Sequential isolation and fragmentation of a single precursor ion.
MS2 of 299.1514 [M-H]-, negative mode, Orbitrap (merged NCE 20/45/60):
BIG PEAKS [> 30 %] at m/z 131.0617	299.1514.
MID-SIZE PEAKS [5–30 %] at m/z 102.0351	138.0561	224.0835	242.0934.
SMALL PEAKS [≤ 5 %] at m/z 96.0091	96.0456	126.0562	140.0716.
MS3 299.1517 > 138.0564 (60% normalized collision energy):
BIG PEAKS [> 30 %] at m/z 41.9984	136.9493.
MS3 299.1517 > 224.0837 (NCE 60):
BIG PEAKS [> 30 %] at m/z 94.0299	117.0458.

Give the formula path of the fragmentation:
C16H19N4O2- -(C9H11N3)-> C7H8NO2-
C16H19N4O2- -(C3H9NO)-> C13H10N3O-
FORMULA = C16H20N4O2
SMILES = CCN1CC(C(=O)NCc2nc3ccccc3n2C)CC1=O
